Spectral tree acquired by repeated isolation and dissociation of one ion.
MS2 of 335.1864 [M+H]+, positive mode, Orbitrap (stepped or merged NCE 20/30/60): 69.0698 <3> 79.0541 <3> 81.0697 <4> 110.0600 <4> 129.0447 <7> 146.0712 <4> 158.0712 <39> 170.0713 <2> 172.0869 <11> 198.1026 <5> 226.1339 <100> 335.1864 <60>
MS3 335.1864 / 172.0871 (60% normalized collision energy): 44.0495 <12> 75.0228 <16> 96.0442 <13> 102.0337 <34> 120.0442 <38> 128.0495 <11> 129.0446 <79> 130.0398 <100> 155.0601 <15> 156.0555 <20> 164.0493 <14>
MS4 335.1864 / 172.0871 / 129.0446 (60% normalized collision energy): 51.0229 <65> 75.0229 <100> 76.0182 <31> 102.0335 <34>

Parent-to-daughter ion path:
C20H23N4O+, minus C10H13NO gives C10H10N3+, minus C2H5N gives C8H5N2+
Q: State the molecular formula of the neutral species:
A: C20H22N4O
Q: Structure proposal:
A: Cc1cccnc1OCC1CCN(c2ncnc3ccccc23)CC1
